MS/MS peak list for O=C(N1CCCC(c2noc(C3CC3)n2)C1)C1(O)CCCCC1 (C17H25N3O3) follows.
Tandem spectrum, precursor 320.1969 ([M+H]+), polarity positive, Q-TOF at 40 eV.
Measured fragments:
220.1081 7
194.1294 100
165.1030 6
152.0817 6
127.0868 7
126.1030 70
124.0869 2
109.0764 14
109.0648 59
99.0804 20
84.0810 4
81.0698 81
79.0539 19
77.0390 2
69.0334 5
